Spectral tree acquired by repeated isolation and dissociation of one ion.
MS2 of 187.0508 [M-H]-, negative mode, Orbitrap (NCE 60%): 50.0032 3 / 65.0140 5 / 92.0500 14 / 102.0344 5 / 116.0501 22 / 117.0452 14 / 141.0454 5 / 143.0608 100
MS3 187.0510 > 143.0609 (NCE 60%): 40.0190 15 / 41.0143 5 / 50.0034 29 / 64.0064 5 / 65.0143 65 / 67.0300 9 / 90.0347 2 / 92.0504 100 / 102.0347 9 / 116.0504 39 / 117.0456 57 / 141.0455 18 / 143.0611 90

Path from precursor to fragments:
C10H7N2O2- -(CO2)-> C9H7N2-
{"formula": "C10H8N2O2", "smiles": "Nc1c(C(=O)O)cnc2ccccc12"}
